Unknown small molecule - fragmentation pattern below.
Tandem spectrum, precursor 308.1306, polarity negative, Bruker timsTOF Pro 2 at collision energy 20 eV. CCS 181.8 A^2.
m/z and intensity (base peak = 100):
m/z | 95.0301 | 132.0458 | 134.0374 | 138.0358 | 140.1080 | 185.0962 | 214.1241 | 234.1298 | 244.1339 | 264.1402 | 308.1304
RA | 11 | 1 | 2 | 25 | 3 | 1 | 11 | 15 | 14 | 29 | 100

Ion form [M-H]-; neutral M computed as 308.1306 + 1.0073 = 309.1379.
Within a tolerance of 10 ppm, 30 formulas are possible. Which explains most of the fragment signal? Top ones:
C16H20FNO4 +0.8 ppm, 100%
C9H17F2N7O3 +5.8 ppm, 99%
C12H16FN7O2 +9.5 ppm, 100%
The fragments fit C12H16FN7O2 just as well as C16H20FNO4, but the true formula is C16H20FNO4 (+0.8 ppm, RDBE 7).
Candidate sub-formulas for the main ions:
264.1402 C15H19FNO2-, loss of carbon dioxide (CO2)
244.1339 C15H18NO2-, loss of CHFO2
234.1298 C14H17FNO-, loss of C2H2O3
214.1241 C14H16NO-, loss of C2H3FO3
140.1080 C8H14NO-, loss of C8H5FO3
138.0358 C7H5FNO-, loss of C9H14O3
95.0301 C6H4F-, loss of C10H15NO4
It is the C16H20FNO4 compound drawn as CCCC1(CO)CCN(C(=O)c2ccc(C(=O)O)cc2F)C1.
